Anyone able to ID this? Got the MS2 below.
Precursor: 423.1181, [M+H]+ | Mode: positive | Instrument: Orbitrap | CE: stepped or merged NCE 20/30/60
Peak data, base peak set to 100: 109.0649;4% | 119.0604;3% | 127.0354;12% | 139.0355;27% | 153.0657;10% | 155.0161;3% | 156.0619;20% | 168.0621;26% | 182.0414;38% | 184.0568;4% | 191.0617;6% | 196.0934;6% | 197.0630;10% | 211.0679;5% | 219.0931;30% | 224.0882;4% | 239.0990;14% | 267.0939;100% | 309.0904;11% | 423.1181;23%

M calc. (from [M+H]+): 423.1181 - 1.0073 = 422.1108 Da
How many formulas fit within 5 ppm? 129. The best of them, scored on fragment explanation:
C14H22N4O9S +0.2 ppm, 100%
C12H16F2N8O7 -0.4 ppm, 100%
C20H20F2N2O4S -0.9 ppm, 100%
C11H22F3N6O4PS -1.1 ppm, 100%
C18H14F4N6O2 -1.5 ppm, 100%
No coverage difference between C20H20F2N2O4S and C14H22N4O9S was observed; formula = C20H20F2N2O4S (-0.9 ppm, RDBE 11).
Fragment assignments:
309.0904 C14H17N2O4S+, loss of C6H4F2
267.0939 C13H13F2N2O2+, loss of C7H8O2S
239.0990 C12H13F2N2O+, loss of C8H8O3S
219.0931 C12H12FN2O+, loss of C8H9FO3S
182.0414 C9H6F2NO+, loss of C11H15NO3S
168.0621 C9H8F2N+, loss of C11H13NO4S
156.0619 C8H8F2N+, loss of C12H13NO4S
139.0355 C8H5F2+, loss of C12H16N2O4S
127.0354 C7H5F2+, loss of C13H16N2O4S
Annotated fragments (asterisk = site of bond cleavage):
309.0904 *C1(C)NC(=O)N(CCCS(=O)(=O)c2ccc(C)cc2)C1=O
267.0939 *CCCN1C(=O)NC(C)(c2ccc(F)cc2F)C1=O
156.0619 *NC(*)(C)c1ccc(F)cc1F
139.0355 *C(*)(C)c1ccc(F)cc1F
Hit: 5-(2,4-difluorophenyl)-5-methyl-3-[3-(4-methylbenzenesulfonyl)propyl]imidazolidine-2,4-dione, C20H20F2N2O4S, Cc1ccc(S(=O)(=O)CCCN2C(=O)NC(C)(c3ccc(F)cc3F)C2=O)cc1
